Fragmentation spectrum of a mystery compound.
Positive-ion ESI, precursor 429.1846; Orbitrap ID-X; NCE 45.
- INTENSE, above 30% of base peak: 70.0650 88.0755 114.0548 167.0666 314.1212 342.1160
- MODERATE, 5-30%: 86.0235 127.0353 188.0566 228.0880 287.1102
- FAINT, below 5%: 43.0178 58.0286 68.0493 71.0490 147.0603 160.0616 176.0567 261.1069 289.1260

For [M+H]+ the neutral molecule weighs 429.1846 - 1.0073 = 428.1773.
Accurate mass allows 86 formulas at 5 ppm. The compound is C21H22F2N6O2 (+0.2 ppm, 13 rings plus double bonds).
Major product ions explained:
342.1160 C17H14F2N5O+, loss of C4H9NO
314.1212 C16H14F2N5+, loss of C5H9NO2
228.0880 C11H10N5O+, loss of C10H13F2NO
188.0566 C8H6N5O+, loss of C13H17F2NO
167.0666 C10H9F2+, loss of C11H14N6O2
114.0548 C5H8NO2+, loss of C16H15F2N5
88.0755 C4H10NO+, loss of C17H13F2N5O
86.0235 C3H4NO2+, loss of C18H19F2N5
70.0650 C4H8N+, loss of C17H15F2N5O2; pyrrolinium (proline/pyrrolidine immonium)
Fragment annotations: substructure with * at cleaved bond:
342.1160 *C(=O)Nc1cnn2ccc(N3CCCC3c3cc(F)ccc3F)nc12
314.1212 *Nc1cnn2ccc(N3CCCC3c3cc(F)ccc3F)nc12
167.0666 *CCCC(*)c1cc(F)ccc1F
114.0548 *C(=O)N1CCC(O)C1
Class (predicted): Phenylpyrrolidines
Final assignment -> Larotrectinib, C21H22F2N6O2, O=C(Nc1cnn2ccc(N3CCCC3c3cc(F)ccc3F)nc12)N1CCC(O)C1
